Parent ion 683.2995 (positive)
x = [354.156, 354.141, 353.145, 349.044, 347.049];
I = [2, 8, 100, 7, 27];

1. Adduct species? [2M+Na]+
2. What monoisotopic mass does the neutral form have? 330.1555
3. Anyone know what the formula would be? C16H21F3N2O2
4. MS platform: Bruker timsTOF Pro 2
5. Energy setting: 40 eV
6. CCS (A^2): 248.7
